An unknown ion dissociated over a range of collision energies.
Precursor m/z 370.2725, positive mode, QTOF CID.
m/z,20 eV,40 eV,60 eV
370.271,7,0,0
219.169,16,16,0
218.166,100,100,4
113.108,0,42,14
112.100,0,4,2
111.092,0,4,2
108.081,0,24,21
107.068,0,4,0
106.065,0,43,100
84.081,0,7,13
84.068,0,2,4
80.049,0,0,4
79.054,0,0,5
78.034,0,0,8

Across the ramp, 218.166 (C13H20N3+) is the base peak at the low end and 106.065 (C7H8N+) at the high end.
{"adduct": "[M+H]+", "formula": "C20H31N7", "smiles": "CC(c1cccnc1)N1CCN(C(C)c2nnnn2C2CCCCC2)CC1"}
